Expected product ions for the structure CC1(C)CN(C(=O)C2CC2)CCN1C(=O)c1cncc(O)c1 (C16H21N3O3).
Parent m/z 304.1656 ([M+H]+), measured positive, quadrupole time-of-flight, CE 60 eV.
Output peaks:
#1 69.034 [7] <C4H5O+>
#2 76.019 [3] <C5H2N+>
#3 94.029 [100] <C5H4NO+>
#4 96.044 [4] <C5H6NO+>
#5 122.024 [48] <C6H4NO2+>
#6 124.039 [2] <C6H6NO2+>
#7 150.043 [2] <C7H6N2O2+>
#8 165.066 [17] <C8H9N2O2+>
